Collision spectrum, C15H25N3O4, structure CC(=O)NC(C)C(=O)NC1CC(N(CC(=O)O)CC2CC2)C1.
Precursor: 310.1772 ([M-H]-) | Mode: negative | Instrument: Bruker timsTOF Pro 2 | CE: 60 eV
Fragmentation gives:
Large: [87.057]
Medium: [113.072, 128.070]
CCS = 173.5
